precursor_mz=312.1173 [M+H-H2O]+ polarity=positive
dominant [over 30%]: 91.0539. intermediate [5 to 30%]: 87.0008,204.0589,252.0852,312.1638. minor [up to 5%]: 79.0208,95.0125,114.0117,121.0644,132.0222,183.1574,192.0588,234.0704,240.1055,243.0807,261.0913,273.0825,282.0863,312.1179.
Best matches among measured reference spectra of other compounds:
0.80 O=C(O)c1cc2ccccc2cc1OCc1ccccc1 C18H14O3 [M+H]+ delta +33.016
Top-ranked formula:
C17H19N3O2S
Fragment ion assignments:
234.0704 C11H12N3OS+, 204.0589 C10H10N3S+, 91.0539 C7H7+, 87.0008 C2H3N2S+
How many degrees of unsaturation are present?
10
Proposed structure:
Cc1cccc(OCC(=O)NNC(=S)NCc2ccccc2)c1
Instrument:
Orbitrap ID-X
Energy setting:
NCE 30
